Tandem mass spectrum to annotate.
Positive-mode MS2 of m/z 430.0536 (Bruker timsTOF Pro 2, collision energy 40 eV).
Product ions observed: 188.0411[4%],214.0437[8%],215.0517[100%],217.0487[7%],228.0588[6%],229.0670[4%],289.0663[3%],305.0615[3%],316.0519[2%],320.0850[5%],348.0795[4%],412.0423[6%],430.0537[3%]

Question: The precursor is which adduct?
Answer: [M+H]+
Question: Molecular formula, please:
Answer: C19H15N3O5S2
Question: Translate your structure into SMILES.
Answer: COc1ccc(C(=O)O)cc1S(=O)(=O)Nc1ccc(-c2cn3ccsc3n2)cc1
